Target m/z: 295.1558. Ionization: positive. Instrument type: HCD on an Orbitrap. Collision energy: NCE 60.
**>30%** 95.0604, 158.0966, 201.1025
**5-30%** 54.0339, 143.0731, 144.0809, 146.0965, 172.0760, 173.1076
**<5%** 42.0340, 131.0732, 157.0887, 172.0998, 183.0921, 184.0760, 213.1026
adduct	[M+H]+
neutral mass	294.1481
formula	C17H18N4O
precursor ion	C17H19N4O+
fragments	201.1025 C12H13N2O+; 158.0966 C11H12N+; 95.0604 C5H7N2+
name	alosetron
smiles	Cc1[nH]cnc1CN1CCc2c(c3ccccc3n2C)C1=O
